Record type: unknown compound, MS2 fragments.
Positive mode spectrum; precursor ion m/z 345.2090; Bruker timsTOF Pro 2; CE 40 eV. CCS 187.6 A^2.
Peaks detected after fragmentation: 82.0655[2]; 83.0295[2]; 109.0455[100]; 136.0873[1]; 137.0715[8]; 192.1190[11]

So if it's [M+H]+, the molecule itself is 345.2090 - 1.0073 = 344.2017 Da.
33 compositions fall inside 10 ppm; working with C19H25FN4O (+1.4 ppm; RDBE 9).
Annotated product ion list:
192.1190 C12H15FN+, loss of C7H11N3O
137.0715 C7H9N2O+, loss of C12H17FN2
109.0455 C7H6F+, loss of C12H20N4O; fluorobenzyl
Candidate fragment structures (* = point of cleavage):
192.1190 *C1CCN(Cc2ccc(F)cc2)CC1
137.0715 *C(=O)c1cc(C(C)C)[nH]n1
109.0455 *Cc1ccc(F)cc1
On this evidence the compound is N-{1-[(4-fluorophenyl)methyl]piperidin-4-yl}-5-(propan-2-yl)-1H-pyrazole-3-carboxamide (C19H25FN4O), SMILES c1cc(F)ccc1CN1CCC(NC(=O)c2cc(C(C)C)[nH]n2)CC1.
